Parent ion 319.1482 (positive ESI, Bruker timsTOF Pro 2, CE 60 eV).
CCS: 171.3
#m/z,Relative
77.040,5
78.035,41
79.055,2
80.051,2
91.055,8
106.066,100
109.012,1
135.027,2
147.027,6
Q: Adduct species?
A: [M+H]+
Q: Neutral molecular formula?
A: C17H22N2O2S
Q: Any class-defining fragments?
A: 91.055 = benzyl/tropylium, 77.040 = phenyl
Q: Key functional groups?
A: sulfonamide, benzene ring, pyridine
Q: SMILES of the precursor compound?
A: CC(C)c1ccccc1S(=O)(=O)N(C)C(C)c1ccccn1
Q: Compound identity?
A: N-methyl-2-(propan-2-yl)-N-[1-(pyridin-2-yl)ethyl]benzene-1-sulfonamide
